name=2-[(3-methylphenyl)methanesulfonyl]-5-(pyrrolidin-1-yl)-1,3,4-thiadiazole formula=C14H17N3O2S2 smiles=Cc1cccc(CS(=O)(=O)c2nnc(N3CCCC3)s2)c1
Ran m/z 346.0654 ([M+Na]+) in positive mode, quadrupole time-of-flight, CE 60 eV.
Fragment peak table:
BIG PEAKS: [105.071 [C8H9+]]
MID-SIZE PEAKS: [77.038 [C6H5+] 79.054 [C6H7+] 103.054 [C8H7+]]
SMALL PEAKS: [106.078 [C8H10+]]
